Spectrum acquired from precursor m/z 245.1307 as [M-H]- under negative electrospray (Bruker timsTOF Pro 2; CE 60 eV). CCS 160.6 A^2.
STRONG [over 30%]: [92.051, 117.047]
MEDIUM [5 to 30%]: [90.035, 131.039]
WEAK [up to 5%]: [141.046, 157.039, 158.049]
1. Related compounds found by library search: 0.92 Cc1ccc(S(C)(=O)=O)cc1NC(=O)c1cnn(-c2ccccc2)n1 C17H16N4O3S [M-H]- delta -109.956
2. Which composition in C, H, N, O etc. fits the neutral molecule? C14H18N2O2
3. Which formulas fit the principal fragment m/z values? 141.046 C9H5N2-, 131.039 C8H5NO-, 117.047 C7H5N2-, 92.051 C6H6N-, 90.035 C6H4N-
4. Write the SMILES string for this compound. NC(=O)c1ccccc1NC(=O)CC1CCCC1
